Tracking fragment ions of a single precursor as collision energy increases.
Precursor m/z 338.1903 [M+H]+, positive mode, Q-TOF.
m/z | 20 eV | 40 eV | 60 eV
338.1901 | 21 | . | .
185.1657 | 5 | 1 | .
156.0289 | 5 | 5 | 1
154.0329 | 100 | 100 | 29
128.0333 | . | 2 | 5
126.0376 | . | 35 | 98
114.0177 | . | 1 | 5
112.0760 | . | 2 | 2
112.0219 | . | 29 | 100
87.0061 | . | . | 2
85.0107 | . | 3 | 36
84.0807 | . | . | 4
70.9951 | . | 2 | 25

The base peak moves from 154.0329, C7H8NOS+, at the lowest energy to 112.0219, C5H6NS+, at the highest.
Question: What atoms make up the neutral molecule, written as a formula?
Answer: C17H27N3O2S
Question: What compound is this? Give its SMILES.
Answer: Cc1nc(CCC(=O)N2CCC(C(=O)N(C)C(C)C)CC2)cs1
